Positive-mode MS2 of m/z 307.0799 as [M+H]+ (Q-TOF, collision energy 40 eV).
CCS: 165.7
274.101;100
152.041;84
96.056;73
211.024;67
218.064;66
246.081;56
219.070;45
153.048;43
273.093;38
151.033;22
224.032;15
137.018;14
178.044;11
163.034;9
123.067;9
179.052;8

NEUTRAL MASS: 306.0721
FORMULA: C12H14N6S2
GROUPS: thioether; thiophene; pyrimidine
SMILES: Cc1sc2nc(SCc3ncnn3C)nc(N)c2c1C
NAME: 5,6-dimethyl-2-{[(1-methyl-1H-1,2,4-triazol-5-yl)methyl]sulfanyl}thieno[2,3-d]pyrimidin-4-amine
